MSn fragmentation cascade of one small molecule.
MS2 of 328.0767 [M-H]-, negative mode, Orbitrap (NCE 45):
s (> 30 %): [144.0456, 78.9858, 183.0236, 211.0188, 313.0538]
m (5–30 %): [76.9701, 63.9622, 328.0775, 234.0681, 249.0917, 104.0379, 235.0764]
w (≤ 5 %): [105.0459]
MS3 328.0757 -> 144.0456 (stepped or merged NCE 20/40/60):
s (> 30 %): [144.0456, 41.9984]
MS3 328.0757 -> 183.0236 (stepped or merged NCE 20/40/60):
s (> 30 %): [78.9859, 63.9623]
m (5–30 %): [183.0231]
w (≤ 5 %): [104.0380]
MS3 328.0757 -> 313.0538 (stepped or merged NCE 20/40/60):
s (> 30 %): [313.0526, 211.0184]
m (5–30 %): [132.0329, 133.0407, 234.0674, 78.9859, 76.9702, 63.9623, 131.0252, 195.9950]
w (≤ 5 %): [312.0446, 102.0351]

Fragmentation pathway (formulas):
C16H14N3O3S- -(C7H8N2O2S)-> C9H6NO-
C16H14N3O3S- -(CH3)-> C15H11N3O3S-
1. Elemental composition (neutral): C16H15N3O3S
2. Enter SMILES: c1cc(NS(C)(=O)=O)ccc1-n1nc(C)c2ccccc2c1=O
